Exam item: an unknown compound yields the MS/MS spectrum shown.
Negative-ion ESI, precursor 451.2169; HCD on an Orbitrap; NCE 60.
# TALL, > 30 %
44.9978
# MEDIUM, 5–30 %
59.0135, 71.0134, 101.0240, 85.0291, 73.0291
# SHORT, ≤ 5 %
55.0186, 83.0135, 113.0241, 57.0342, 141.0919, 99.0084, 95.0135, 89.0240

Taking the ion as [M+HCOO]-, the neutral mass is 451.2169 - 44.9982 = 406.2187 Da.
We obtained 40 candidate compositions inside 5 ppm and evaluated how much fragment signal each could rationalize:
C16H26N10O3 -0.6 ppm, 100%
C23H34O4S +2.3 ppm, 100%
C15H30N6O7 +2.7 ppm, 100%
C19H34O9 -3.9 ppm, 100%
Parsimony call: C19H34O9 (-3.9 ppm, RDBE 3) beats C16H26N10O3, which covers the fragments equally but needs more heteroatom kinds.
Explaining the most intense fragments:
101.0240 C4H5O3-, loss of C16H30O8
85.0291 C4H5O2-, loss of C16H30O9
83.0135 C4H3O2-, loss of C16H32O9
73.0291 C3H5O2-, loss of C17H30O9
71.0134 C3H3O2-, loss of C17H32O9
59.0135 C2H3O2-, loss of C18H32O9; acetate or sugar cross-ring ion
55.0186 C3H3O-, loss of C17H32O10
44.9978 CHO2-, loss of C19H34O9
Parts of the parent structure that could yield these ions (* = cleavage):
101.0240 *C(O)C(O)C(*)CO
73.0291 *C(O)C(*)CO
71.0134 *C(O)C(*)CO
55.0186 *C=CC(*)O
Output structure CC(O)C=CC1(O)C(C)C(O)C(OC2OC(CO)C(O)C(O)C2O)CC1(C)C, formula C19H34O9.
